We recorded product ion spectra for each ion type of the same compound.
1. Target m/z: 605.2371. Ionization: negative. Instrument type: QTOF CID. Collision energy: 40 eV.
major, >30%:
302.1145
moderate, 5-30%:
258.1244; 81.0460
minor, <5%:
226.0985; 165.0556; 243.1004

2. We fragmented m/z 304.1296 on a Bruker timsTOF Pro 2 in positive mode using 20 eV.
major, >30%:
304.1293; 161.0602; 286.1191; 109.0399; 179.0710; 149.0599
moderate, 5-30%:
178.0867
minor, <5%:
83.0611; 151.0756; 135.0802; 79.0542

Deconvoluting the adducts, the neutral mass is 303.1222 from 605.2371 as [2M-H]-, 303.1223 from 304.1296 as [M+H]+.
Question: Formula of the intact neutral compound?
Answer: C15H17N3O4
Question: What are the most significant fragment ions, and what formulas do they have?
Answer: from the [M+H]+ precursor, 286.1191 C15H16N3O3+, 179.0710 C10H11O3+, 161.0602 C10H9O2+, 149.0599 C9H9O2+, 109.0399 C5H5N2O+
Question: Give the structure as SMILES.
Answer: O=C(NCCc1ccc(C(=O)O)cc1OC)c1ccnn1C
